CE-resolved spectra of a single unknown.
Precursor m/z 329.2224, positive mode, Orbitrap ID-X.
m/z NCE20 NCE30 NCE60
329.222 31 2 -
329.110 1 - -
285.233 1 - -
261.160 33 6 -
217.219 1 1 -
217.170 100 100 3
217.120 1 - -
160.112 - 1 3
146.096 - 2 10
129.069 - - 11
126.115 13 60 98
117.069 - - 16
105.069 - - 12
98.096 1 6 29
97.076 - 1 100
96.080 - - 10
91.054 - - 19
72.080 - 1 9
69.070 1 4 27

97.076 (C5H9N2+) becomes the base peak at high energy, while 217.170 (C14H21N2+) holds that role at low energy.
adduct	[M+H]+
formula	C20H28N2O2
smiles	O=C(OC1CCCC1)N1CCN(C2CC2)CC1Cc1ccccc1
